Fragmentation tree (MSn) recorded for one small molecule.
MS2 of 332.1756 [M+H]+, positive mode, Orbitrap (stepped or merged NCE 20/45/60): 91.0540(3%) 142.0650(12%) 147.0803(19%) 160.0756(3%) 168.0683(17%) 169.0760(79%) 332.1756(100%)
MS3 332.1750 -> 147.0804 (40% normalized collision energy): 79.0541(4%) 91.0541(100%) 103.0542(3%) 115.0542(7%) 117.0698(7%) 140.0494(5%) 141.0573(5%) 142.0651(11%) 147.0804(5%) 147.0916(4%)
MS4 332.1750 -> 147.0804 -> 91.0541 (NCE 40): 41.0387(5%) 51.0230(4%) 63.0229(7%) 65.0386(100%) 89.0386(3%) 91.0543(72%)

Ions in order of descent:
C21H22N3O+ -(C11H11N3)-> C10H11O+ -(C3H4O)-> C7H7+
- MolecularFormula: C21H21N3O
- SMILES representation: c1cnc(-c2ccncc2)c(CNC(=O)c2ccc(CCC)cc2)c1
